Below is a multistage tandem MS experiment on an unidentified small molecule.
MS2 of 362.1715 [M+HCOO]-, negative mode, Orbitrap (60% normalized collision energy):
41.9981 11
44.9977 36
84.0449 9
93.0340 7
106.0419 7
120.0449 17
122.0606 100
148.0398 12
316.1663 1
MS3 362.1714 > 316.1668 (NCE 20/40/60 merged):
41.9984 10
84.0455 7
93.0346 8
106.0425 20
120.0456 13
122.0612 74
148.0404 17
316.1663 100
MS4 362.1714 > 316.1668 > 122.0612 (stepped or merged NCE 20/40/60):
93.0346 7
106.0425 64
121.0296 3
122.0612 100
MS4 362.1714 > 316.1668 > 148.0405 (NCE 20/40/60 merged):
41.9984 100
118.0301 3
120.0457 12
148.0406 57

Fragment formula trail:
C18H24N3O5- -(CH2O2)-> C17H22N3O3- -(C10H14N2O2)-> C7H8NO-
C18H24N3O5- -(CH2O2)-> C17H22N3O3- -(C9H16N2O)-> C8H6NO2-
Q: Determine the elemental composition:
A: C17H23N3O3
Q: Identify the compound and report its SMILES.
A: O=C(NCc1cccc(O)c1)NC1CCN(C(=O)C2CC2)CC1
